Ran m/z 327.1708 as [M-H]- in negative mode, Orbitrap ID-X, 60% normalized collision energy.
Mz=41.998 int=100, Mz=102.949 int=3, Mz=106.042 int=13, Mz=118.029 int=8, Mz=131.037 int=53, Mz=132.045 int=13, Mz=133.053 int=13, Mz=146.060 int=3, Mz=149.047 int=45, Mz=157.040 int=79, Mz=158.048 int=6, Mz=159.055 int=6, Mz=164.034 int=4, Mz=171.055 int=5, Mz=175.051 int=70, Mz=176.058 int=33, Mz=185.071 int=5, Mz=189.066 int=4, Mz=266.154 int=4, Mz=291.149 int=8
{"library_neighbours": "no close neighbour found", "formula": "C19H24N2O3", "fragments": "175.051 C9H7N2O2-, 157.040 C9H5N2O-, 41.998 CNO-", "diagnostic_ions": "41.998 = cyanate", "groups": "amide; phenol; alcohol; secondary amine; benzene ring", "name": "labetalol", "smiles": "CC(CCc1ccccc1)NCC(O)c1ccc(O)c(C(N)=O)c1"}
